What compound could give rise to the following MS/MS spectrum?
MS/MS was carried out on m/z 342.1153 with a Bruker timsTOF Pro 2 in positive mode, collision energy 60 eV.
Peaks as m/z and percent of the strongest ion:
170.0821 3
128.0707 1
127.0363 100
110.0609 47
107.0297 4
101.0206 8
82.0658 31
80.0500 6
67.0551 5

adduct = [M+H]+
formula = C16H17F2NO5
smiles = COC(=O)C(NC(=O)Cc1cccc(F)c1F)C1CC(C(=O)O)C1
name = 3-{1-[2-(2,3-difluorophenyl)acetamido]-2-methoxy-2-oxoethyl}cyclobutane-1-carboxylic acid
